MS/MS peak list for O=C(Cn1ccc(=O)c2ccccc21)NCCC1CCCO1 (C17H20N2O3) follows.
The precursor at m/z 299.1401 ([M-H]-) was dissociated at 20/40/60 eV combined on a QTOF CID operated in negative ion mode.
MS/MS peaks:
• 158.0617/100
• 144.0445/26
• 299.1403/23
• 128.0499/11
• 102.0352/8
• 157.0540/6
Ion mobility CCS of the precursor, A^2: 172.6
